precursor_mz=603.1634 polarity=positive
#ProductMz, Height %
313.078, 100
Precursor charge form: [2M+Na]+. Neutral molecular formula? C12H13F3N2O3. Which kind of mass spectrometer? Bruker timsTOF Pro 2. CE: 40 eV. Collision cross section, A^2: 222.4.
